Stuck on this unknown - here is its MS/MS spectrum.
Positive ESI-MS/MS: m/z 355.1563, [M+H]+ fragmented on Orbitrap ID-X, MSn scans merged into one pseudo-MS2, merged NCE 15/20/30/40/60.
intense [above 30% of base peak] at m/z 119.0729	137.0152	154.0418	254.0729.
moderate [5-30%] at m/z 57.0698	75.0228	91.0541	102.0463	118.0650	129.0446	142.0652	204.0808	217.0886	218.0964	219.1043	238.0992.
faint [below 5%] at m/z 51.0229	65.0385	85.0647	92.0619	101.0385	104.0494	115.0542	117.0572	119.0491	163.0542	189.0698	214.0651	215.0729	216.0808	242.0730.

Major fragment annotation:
254.0729 C16H13ClN+, 218.0964 C16H12N+, 154.0418 C8H9ClN+, 137.0152 C8H6Cl+, 119.0729 C8H9N+
Anything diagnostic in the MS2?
91.0541 = benzyl/tropylium
Elemental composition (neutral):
C21H23ClN2O
DBE:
11
Chemotaxonomic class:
Indoles
Best-matching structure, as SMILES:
CC(C)CC(=O)NCC(c1ccccc1Cl)c1c[nH]c2ccccc12
